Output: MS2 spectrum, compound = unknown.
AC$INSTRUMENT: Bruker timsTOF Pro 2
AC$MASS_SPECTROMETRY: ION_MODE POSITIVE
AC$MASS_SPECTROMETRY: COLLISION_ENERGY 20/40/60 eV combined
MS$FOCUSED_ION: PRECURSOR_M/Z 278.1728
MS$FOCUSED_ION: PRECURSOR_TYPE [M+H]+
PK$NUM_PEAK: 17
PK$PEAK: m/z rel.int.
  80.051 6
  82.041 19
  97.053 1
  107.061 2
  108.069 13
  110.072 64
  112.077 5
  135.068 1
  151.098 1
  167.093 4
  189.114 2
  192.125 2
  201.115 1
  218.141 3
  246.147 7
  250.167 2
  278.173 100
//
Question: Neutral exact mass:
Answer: 277.1651
Question: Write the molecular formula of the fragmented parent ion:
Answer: C12H20N7O+
Question: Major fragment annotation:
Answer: 246.147 C11H16N7+; 167.093 C7H11N4O+; 112.077 C6H10NO+; 110.072 C5H8N3+; 108.069 C6H8N2+; 82.041 C3H4N3+; 80.051 C5H6N+
Question: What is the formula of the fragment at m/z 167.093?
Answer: C7H11N4O+
Question: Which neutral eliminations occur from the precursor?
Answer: CH4O (methanol) to 246.147
Question: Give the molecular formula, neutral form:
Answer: C12H19N7O
Question: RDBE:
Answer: 7
Question: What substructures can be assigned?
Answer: methoxy, tertiary amine, pyrrolidine
Question: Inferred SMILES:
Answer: CCn1ncc(CN2CC(OC)C(c3c[nH]nn3)C2)n1
